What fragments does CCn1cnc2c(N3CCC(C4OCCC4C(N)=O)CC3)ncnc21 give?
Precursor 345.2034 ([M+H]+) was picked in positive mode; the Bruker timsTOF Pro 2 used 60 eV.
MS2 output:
<mz_values>91.055 119.035 121.052 136.062 147.067 148.062 149.070 176.094</mz_values>
<intensity_values>9 19 14 9 9 100 11 50</intensity_values>
<ann>"C7H7+" "C5H3N4+" "C5H5N4+" "C5H6N5+" "C7H7N4+" "C6H6N5+" "C8H9N2O+" "C8H10N5+"</ann>
CCS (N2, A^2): 178.3
